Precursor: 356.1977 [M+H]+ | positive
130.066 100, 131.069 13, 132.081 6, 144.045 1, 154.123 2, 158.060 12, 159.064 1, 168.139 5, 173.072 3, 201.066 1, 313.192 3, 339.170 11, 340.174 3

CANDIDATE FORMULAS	C17H26FN3O4 (-0.9 ppm), C20H25N3O3 (+2.3 ppm), C17H29ClF3NO (+4.1 ppm), C14H27F2N3O5 (-4.1 ppm); 43 CHNOPSFCl formulas within 10 ppm
FORMULA	C20H25N3O3
NEUTRAL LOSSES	H3N (ammonia) to 339.170
NAME	1-{2-[3-(oxan-4-yl)pyrrolidin-1-yl]-2-oxoethyl}-1H-indole-3-carboxamide
SMILES	NC(=O)c1cn(CC(=O)N2CCC(C3CCOCC3)C2)c2ccccc12
INSTRUMENT	Bruker timsTOF Pro 2
COLLISION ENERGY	40 eV
CCS	176.8
